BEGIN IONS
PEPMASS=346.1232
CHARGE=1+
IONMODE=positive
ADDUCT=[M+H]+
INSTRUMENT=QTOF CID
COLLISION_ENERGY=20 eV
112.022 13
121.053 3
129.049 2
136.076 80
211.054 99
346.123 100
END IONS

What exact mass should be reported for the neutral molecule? 345.1147. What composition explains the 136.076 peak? C8H10NO+. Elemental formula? C17H19N3O3S. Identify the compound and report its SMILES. COc1ccccc1N1CC(C(=O)NCc2nc(C)cs2)CC1=O.
